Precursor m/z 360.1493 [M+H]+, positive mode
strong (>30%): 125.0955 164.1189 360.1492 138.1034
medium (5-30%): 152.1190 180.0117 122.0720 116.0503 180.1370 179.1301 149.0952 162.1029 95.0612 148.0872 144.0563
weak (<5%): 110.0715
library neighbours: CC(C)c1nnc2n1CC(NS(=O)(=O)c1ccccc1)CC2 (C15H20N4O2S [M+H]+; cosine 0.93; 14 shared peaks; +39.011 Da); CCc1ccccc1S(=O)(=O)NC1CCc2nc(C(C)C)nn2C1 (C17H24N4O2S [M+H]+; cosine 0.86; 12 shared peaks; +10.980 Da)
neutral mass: 359.1416
formula: C17H21N5O2S
rdbe: 10
groups: nitrile, sulfonamide, benzene ring
smiles: Cc1cccc(S(=O)(=O)NC2CCc3nnc(C(C)C)n3C2)c1C#N
instrument: Bruker timsTOF Pro 2
collision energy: 40 eV
ccs: 180.2
